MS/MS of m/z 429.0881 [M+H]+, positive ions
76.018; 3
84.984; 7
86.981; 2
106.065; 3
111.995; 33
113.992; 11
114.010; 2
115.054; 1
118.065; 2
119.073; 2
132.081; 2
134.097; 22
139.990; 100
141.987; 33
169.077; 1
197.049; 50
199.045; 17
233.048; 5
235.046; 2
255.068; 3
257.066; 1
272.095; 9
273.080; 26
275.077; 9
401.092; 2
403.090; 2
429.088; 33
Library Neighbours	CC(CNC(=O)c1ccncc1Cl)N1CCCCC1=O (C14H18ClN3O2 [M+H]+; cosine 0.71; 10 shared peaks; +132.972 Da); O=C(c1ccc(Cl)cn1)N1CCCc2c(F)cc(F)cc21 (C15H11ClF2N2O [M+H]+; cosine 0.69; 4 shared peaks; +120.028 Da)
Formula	C21H18Cl2N4O2
Fragments	139.990 C6H3ClNO+; 134.097 C9H12N+; 111.995 C5H3ClN+
Rdbe	14
Smiles	CC(CN(C(=O)c1ccncc1Cl)c1ccccc1)NC(=O)c1ccncc1Cl
Instrument	Bruker timsTOF Pro 2
Collision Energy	20/40/60 eV combined
Ccs	199.9
